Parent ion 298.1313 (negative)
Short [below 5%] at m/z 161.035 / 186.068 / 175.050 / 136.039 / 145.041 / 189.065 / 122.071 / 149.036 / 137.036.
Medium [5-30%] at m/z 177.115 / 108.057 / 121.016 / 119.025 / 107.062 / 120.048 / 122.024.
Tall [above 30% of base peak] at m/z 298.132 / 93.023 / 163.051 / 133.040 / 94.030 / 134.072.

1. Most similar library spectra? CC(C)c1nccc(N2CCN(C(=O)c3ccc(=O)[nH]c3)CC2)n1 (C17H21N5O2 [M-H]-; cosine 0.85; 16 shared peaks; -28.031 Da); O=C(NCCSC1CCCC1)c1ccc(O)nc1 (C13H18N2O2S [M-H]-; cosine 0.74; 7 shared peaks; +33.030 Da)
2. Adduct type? [M-H]-
3. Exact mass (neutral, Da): 299.1382
4. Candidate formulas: C15H17N5O2 (+1.2 ppm), C12H21ClF3N3 (+3.2 ppm), C11H25NO6S (-5.6 ppm); 24 CHNOPSFCl formulas within 10 ppm
5. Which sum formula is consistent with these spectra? C15H17N5O2
6. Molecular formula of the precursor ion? C15H16N5O2-
7. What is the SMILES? Cc1ccnc(N2CCN(C(=O)c3ccc(=O)[nH]c3)CC2)n1
8. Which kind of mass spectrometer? Bruker timsTOF Pro 2
9. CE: 40 eV
10. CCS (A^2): 181.1
